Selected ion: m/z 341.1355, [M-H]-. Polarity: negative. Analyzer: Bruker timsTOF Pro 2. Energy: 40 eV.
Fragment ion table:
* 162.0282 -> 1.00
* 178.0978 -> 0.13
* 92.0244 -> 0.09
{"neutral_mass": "342.1416", "formula": "C14H17F3N6O", "rdbe": "8", "smiles": "COCc1n[nH]c(C2CCCCN2c2nccc(C(F)(F)F)n2)n1", "name": "2-{2-[3-(methoxymethyl)-1H-1,2,4-triazol-5-yl]piperidin-1-yl}-4-(trifluoromethyl)pyrimidine"}
